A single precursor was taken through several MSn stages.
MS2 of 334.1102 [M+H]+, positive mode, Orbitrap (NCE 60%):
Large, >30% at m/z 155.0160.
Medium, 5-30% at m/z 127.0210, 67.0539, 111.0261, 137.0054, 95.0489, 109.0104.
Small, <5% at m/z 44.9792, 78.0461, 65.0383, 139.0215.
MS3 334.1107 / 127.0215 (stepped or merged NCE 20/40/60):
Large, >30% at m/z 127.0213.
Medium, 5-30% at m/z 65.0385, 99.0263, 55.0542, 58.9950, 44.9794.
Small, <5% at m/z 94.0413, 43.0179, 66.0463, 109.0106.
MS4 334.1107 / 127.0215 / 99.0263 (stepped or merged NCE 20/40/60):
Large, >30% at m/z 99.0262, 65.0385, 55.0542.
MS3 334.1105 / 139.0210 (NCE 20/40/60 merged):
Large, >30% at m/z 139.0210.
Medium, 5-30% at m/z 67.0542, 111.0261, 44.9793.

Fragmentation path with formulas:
C17H20NO4S+, minus C11H13NO3 gives C6H7OS+, minus CO gives C5H7S+
C17H20NO4S+, minus C10H13NO3 gives C7H7OS+
1. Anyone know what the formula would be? C17H19NO4S
2. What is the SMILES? Cc1sc(C(=O)O)cc1CN(C)CC1COc2ccccc2O1
